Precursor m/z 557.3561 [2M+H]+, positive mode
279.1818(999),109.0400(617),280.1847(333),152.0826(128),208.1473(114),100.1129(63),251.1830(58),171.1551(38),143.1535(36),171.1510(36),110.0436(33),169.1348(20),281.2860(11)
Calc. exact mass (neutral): 278.1743. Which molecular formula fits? C14H22N4O2. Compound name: 3-methyl-4-(5-methyl-1H-pyrazole-4-carbonyl)-1-(2-methylpropyl)piperazin-2-one. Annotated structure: Cc1[nH]ncc1C(=O)N1CCN(CC(C)C)C(=O)C1C. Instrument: Bruker timsTOF Pro 2. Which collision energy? 20/40/60 eV combined. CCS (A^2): 231.3.
